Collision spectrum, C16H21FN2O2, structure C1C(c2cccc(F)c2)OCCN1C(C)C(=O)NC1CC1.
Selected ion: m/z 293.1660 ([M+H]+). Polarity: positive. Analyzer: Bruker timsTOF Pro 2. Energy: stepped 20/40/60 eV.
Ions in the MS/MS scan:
| m/z | rel. int. | ion |
|---|---|---|
| 103.055 | 2 |  |
| 109.046 | 7 | C7H6F+ |
| 123.061 | 3 | C8H8F+ |
| 127.088 | 4 | C6H11N2O+ |
| 135.055 | 4 | C7H7N2O+ |
| 136.057 | 3 | C8H7FN+ |
| 147.061 | 2 | C10H8F+ |
| 148.057 | 3 | C9H7FN+ |
| 150.072 | 3 | C9H9FN+ |
| 155.119 | 5 | C8H15N2O+ |
| 164.088 | 12 | C10H11FN+ |
| 178.103 | 2 | C11H13FN+ |
| 208.114 | 100 | C12H15FNO+ |
| 293.167 | 26 | C16H22FN2O2+ |
